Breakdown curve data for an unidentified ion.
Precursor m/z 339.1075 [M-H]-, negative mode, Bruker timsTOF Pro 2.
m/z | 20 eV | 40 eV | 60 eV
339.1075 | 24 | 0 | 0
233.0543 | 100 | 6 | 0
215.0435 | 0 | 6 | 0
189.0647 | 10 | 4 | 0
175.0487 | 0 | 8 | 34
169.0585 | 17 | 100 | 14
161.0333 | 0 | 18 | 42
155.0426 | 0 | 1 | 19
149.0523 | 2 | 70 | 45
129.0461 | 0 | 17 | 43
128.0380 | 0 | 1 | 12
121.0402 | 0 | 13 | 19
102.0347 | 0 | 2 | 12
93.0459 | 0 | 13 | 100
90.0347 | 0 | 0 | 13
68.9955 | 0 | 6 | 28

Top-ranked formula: C15H15F3N4O2
Structure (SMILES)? O=C(Cn1nc(C(F)(F)F)c2c1CCC2)Nc1cnccc1CO
